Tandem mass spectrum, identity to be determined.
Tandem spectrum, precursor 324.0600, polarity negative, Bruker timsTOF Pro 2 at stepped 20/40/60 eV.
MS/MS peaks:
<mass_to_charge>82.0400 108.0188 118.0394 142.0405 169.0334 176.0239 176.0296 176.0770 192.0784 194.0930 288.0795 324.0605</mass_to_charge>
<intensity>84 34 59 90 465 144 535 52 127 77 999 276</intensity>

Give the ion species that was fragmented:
[M-H]-
How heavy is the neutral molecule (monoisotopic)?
325.0652
MS2 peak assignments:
192.0784 C9H10N3O2-, 176.0296 C8H6N3S-, 142.0405 C8H4N3-
Fragment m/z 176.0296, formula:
C8H6N3S-
Formula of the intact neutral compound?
C14H16ClN3O2S
Annotation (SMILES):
O=C(CC1CCCO1)Nc1ccnn1Cc1ccc(Cl)s1
